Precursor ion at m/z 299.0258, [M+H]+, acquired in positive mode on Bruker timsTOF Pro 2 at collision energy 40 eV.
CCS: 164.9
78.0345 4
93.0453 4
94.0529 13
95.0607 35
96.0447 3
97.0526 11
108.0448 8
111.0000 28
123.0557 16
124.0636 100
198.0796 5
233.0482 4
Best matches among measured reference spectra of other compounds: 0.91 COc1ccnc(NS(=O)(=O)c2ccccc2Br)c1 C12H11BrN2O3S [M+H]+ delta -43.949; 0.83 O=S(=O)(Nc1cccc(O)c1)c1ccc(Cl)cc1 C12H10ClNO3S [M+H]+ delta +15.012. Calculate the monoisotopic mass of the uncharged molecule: 298.0179. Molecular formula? C12H11ClN2O3S. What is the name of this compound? 4-chloro-N-(4-methoxypyridin-2-yl)benzene-1-sulfonamide. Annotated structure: COc1ccnc(NS(=O)(=O)c2ccc(Cl)cc2)c1.
